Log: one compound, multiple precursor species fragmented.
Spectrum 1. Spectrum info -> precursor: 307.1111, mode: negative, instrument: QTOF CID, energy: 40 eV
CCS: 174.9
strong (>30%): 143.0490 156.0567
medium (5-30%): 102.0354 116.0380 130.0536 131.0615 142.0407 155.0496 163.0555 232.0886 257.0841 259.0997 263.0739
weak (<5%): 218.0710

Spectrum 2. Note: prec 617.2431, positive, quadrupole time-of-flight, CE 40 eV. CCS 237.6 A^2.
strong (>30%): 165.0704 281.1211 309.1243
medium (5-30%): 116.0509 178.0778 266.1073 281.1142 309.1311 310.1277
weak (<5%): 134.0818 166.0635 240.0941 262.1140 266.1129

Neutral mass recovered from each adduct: 308.1184 from 307.1111 as [M-H]-; 308.1179 from 617.2431 as [2M+H]+.
Formula: C16H13FN6
Fragments: from the [M-H]- precursor, 263.0739 C15H8FN4-; 142.0407 C8H4N3-; 131.0615 C8H7N2-; 102.0354 C7H4N-
Smiles: Cc1nnnn1-c1cc(NCc2cccc(C#N)c2)ccc1F
Name: 3-({[4-fluoro-3-(5-methyl-1H-1,2,3,4-tetrazol-1-yl)phenyl]amino}methyl)benzonitrile
